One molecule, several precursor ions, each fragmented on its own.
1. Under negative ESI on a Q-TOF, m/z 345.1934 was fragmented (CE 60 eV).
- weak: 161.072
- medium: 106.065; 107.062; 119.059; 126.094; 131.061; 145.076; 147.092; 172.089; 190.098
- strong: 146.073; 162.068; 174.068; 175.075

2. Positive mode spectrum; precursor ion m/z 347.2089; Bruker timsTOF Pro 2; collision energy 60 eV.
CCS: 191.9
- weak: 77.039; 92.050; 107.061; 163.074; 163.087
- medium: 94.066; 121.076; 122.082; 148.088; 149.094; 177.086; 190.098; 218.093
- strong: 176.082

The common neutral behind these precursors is 346.2007 from 345.1934 as [M-H]-, 346.2016 from 347.2089 as [M+H]+.
1. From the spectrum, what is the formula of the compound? C18H26N4O3
2. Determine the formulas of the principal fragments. from the [M+H]+ precursor, 218.093 C11H12N3O2+; 190.098 C10H12N3O+; 176.082 C9H10N3O+; 148.088 C8H10N3+; 94.066 C6H8N+
3. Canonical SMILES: Cc1nc2cc(O)nn2c(C)c1CCC(=O)NC1CC(C)OC(C)C1
